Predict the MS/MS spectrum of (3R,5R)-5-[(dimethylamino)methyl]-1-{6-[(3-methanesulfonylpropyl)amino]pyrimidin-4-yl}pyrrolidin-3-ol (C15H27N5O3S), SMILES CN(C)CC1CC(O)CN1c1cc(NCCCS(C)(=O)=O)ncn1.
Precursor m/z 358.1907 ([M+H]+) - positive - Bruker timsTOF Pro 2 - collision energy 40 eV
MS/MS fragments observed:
163.098 [6%] C8H11N4+, 177.090 [5%], 178.121 [3%], 206.117 [70%], 233.140 [33%] C12H17N4O+, 255.092 [4%] C10H15N4O2S+, 295.122 [5%] C13H19N4O2S+, 313.134 [100%] C13H21N4O3S+, 315.131 [8%]
CCS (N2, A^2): 185.2
